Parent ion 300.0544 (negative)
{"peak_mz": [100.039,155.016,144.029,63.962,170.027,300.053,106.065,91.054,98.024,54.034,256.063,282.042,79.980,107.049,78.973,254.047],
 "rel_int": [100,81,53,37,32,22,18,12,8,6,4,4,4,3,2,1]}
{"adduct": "[M-H]-", "candidate_formulas": "C14H12N3O3P (+0.2 ppm), C12H15NO6S (-1.1 ppm), C11H13FN3O4P (-3.6 ppm), C12H13ClFN3O3 (-4.2 ppm); 22 CHNOPSFCl formulas within 5 ppm", "formula": "C12H15NO6S", "fragments": "170.027 C7H8NO2S-; 155.016 C7H7O2S-; 144.029 C5H6NO4-; 100.039 C4H6NO2-; 63.962 O2S-", "class": "Amino acids, peptides, and analogues", "smiles": "c1cc(S(=O)(=O)NC(CCC(=O)O)C(=O)O)ccc1C", "instrument": "Orbitrap ID-X", "collision_energy": "NCE 20/30/60 merged"}
